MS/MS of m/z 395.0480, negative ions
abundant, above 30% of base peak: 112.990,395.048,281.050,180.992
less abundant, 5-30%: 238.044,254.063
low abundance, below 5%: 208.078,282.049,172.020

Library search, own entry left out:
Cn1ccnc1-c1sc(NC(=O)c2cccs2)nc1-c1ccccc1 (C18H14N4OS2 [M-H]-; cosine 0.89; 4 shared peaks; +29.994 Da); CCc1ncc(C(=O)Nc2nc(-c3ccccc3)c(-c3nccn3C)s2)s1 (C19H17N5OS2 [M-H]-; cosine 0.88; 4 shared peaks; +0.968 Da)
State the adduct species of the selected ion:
[M-H]-
Write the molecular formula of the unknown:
C18H13ClN6OS
Write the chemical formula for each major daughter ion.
281.050 C14H9N4OS-, 238.044 C13H8N3S-, 112.990 C4H2ClN2-
Annotated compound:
5-chloro-N-[5-(1-methyl-1H-imidazol-2-yl)-4-phenyl-1,3-thiazol-2-yl]pyrimidine-4-carboxamide
SMILES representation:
Cn1ccnc1-c1sc(NC(=O)c2ncncc2Cl)nc1-c1ccccc1
Which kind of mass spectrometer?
Bruker timsTOF Pro 2
Energy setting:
40 eV
CCS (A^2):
195.9
